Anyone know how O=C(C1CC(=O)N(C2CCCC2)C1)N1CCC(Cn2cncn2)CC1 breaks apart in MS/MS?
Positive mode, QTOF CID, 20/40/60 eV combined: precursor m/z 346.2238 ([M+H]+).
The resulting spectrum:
**Intense (over 30%)** 346.224 [C18H28N5O2+], 98.097 [C6H12N+], 249.135 [C12H17N4O2+]
**Moderate (5 to 30%)** 278.161 [C13H20N5O2+], 209.128 [C11H17N2O2+]
**Faint (up to 5%)** 152.107 [C9H14NO+], 69.070 [C5H9+], 84.045 [C4H6NO+], 81.070 [C6H9+], 221.141 [C11H17N4O+], 167.129 [C8H15N4+]
